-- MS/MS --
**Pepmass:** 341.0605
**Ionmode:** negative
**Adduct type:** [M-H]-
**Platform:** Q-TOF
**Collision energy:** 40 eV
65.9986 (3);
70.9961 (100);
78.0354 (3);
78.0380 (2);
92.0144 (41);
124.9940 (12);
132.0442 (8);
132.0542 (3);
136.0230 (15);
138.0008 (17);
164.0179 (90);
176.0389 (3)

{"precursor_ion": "C17H13N2O4S-", "fragments": "164.0179 C8H6NOS-; 138.0008 C6H4NOS-; 136.0230 C7H6NS-; 132.0442 C8H6NO-; 124.9940 C5H3NOS-", "formula": "C17H14N2O4S", "groups": "carboxylic acid, amide, benzene ring, furan, thiazole", "smiles": "O=C(Cc1csc(-c2ccoc2)n1)NCc1cccc(C(=O)O)c1"}
